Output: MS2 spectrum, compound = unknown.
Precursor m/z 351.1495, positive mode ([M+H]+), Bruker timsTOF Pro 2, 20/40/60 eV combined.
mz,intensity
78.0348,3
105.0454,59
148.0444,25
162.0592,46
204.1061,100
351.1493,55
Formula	C16H22N4O3S
Name	3-[butyl({[3-(pyridin-3-yl)-1,2,4-oxadiazol-5-yl]methyl})amino]-1lambda6-thiolane-1,1-dione
Smiles	CCCCN(Cc1nc(-c2cccnc2)no1)C1CCS(=O)(=O)C1
